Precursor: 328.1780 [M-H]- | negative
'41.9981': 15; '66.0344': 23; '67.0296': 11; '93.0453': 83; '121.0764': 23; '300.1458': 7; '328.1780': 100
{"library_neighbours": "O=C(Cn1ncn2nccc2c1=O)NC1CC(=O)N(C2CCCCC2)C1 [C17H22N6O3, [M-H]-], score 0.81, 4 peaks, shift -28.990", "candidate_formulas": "C17H23N5O2 (+0.3 ppm), C9H25ClFN9O (-0.6 ppm), C13H28FNO7 (+0.9 ppm), C12H26F3N5S (-2.5 ppm), C14H24FN5O3 (-3.2 ppm); 13 CHNOPSFCl formulas within 5 ppm", "formula": "C17H23N5O2", "fragments": "300.1458 C15H18N5O2-; 121.0764 C7H9N2-; 93.0453 C5H5N2-; 67.0296 C3H3N2-; 66.0344 C4H4N-; 41.9981 CNO-", "neutral_losses": "C2H4 (ethylene) to 300.1458", "rdbe": "9", "smiles": "O=C(NC1CC(Cn2cccn2)CC1O)c1[nH]ncc1C1CCC1", "instrument": "Orbitrap ID-X", "collision_energy": "NCE 20/45/60 merged"}
